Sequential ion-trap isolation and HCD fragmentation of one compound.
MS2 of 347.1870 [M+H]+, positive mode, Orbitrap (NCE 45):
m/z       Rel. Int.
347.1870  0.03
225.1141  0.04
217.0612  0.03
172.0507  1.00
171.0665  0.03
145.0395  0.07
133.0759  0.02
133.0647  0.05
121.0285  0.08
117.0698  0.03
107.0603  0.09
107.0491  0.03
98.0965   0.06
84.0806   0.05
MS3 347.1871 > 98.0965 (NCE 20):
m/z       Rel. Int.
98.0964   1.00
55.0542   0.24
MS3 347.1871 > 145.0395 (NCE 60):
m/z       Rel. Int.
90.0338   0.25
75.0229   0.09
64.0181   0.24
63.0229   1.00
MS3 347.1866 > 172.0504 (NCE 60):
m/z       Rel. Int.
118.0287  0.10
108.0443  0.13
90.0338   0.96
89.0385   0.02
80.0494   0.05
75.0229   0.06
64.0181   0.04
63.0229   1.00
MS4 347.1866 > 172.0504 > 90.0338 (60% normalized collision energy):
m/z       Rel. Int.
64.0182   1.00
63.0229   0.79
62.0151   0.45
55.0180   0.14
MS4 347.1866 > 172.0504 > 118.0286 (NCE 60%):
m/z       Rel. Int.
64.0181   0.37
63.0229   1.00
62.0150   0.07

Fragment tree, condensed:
C21H23N4O+ -(C15H11N3O)-> C6H12N+
C21H23N4O+ -(C12H17N)-> C9H6N3O+ -(C3H2N2O)-> C6H4N+
C21H23N4O+ -(C12H17N)-> C9H6N3O+ -(C2H2N2)-> C7H4NO+
Formula	C21H22N4O
Smiles	CC1(c2ccccc2)CCN(C(=O)c2ccc(-n3cncn3)cc2)CC1
